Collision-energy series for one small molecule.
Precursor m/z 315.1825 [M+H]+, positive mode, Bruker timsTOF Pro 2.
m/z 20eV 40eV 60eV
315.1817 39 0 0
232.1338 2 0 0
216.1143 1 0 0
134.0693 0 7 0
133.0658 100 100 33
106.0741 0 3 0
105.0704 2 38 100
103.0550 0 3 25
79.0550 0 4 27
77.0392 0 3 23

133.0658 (C9H9O+) is most intense at low collision energy but is overtaken by 105.0704 (C8H9+) at high collision energy.
{"fragments": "133.0658 C9H9O+, 105.0704 C8H9+, 103.0550 C8H7+, 77.0392 C6H5+", "formula": "C17H22N4O2", "smiles": "c1(C(=O)N2CC(OC)CC2c2nncn2C)ccc(C)cc1C"}
